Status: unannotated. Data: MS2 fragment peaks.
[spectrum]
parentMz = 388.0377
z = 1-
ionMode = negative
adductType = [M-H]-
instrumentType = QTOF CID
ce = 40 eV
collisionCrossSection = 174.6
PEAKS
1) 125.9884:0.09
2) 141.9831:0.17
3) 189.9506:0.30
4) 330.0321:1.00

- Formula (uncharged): C14H16ClN3O6S
- What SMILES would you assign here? O=C(O)COc1ccc(S(=O)(=O)N2CCN3C(=O)NCC3C2)cc1Cl
- What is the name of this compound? 2-[2-chloro-4-({3-oxo-octahydroimidazo[1,5-a]pyrazin-7-yl}sulfonyl)phenoxy]acetic acid
